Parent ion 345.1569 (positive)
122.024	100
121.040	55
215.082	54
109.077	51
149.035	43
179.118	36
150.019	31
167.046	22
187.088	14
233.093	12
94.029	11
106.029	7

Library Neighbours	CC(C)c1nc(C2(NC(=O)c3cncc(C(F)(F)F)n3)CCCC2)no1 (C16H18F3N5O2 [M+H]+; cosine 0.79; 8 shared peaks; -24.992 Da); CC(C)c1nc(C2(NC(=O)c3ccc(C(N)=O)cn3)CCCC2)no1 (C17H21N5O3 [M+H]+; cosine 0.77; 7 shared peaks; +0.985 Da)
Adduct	[M+H]+
Candidate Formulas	C18H16N8 (-0.5 ppm), C11H26Cl2N6O2 (+0.6 ppm), C9H22ClFN8O3 (+2.6 ppm), C17H20N4O4 (+3.4 ppm), C14H24N4O4S (-6.4 ppm); 62 CHNOPSFCl formulas within 10 ppm
Formula	C17H20N4O4
Precursor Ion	C17H21N4O4+
Smiles	CC(C)c1nc(C2(NC(=O)c3cccc(C(=O)O)n3)CCCC2)no1
Instrument	Bruker timsTOF Pro 2
Collision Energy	40 eV
